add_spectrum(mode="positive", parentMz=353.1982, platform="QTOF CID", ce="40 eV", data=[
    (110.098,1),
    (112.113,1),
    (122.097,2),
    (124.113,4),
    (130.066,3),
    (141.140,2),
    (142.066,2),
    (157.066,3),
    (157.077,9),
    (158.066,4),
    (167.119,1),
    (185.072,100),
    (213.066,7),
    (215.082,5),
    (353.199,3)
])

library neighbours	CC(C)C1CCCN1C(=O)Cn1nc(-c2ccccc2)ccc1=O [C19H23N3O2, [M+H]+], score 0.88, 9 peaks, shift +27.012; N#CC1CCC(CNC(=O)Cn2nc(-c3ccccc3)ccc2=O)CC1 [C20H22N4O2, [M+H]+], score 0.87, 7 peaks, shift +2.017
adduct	[M+H]+
formula	C20H24N4O2
fragments	213.066 C12H9N2O2+, 185.072 C11H9N2O+, 157.077 C10H9N2+
smiles	O=C(Cn1nc(-c2ccccc2)ccc1=O)NCC1CCN(C2CC2)C1
